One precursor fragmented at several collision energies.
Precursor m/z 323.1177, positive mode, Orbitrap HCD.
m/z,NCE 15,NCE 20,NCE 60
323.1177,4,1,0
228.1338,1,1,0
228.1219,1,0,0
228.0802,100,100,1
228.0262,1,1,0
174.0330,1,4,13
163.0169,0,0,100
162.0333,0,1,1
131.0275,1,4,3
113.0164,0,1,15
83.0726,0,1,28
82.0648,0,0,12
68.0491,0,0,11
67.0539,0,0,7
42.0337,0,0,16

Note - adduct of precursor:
[M+H]+
Elemental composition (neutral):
C14H18N4O3S
Write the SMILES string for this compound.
Cn1cnc(S(=O)(=O)N2CCCC(Oc3ccncc3)C2)c1
